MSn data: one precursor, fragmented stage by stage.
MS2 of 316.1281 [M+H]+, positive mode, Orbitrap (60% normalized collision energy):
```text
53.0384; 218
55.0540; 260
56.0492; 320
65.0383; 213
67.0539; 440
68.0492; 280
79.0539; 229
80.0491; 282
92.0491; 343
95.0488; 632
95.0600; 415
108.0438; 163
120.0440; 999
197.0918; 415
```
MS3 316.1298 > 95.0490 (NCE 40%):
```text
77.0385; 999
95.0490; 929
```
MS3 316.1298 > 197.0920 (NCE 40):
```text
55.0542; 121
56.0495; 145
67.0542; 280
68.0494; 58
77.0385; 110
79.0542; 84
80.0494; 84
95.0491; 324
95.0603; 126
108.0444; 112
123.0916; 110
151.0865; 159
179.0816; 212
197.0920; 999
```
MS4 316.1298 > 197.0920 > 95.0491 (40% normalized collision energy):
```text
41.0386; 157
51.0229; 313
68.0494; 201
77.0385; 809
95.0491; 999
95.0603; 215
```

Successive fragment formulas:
C16H18N3O4+ -(C10H11N3O3)-> C6H7O+
Which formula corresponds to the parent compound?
C16H17N3O4
Annotation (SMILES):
c1cc(NC(=O)c2c(CC)c(CC)n[nH]c2=O)ccc1C(=O)O
